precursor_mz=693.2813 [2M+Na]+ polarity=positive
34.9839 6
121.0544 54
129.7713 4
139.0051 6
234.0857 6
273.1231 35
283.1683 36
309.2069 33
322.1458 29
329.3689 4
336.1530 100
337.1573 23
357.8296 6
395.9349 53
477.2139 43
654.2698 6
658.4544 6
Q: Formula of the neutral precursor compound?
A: C17H19F2N3O2
Q: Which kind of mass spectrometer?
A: Bruker timsTOF Pro 2
Q: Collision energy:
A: 40 eV
Q: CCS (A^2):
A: 252.1
